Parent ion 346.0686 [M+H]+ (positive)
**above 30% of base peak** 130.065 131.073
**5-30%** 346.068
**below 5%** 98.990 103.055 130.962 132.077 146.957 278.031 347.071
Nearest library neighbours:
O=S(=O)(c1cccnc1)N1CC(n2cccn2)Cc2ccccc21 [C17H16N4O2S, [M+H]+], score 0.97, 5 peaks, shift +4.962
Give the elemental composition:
C16H15N3O2S2
Which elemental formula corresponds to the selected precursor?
C16H16N3O2S2+
What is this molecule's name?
3-(1H-pyrazol-1-yl)-1-(thiophene-2-sulfonyl)-1,2,3,4-tetrahydroquinoline
Connectivity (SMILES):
O=S(=O)(c1cccs1)N1CC(n2cccn2)Cc2ccccc21
Which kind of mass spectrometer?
Bruker timsTOF Pro 2
Collision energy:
stepped 20/40/60 eV
Collision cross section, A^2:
170.6
